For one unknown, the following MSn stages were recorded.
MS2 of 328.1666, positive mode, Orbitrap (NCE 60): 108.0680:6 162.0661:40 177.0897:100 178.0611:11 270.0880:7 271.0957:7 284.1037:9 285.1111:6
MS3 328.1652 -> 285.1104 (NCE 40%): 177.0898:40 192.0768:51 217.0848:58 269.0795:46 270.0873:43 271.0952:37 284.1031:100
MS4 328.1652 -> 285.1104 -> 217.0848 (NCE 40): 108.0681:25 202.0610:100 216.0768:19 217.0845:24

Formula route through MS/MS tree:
C18H22N3O3+ -(C3H7)-> C15H15N3O3+
Q: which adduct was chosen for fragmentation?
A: [M+H]+
Q: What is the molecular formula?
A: C18H21N3O3
Q: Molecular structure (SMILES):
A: CCCOc1cccc(Oc2cc3c(cc2N)n(C)c(=O)n3C)c1
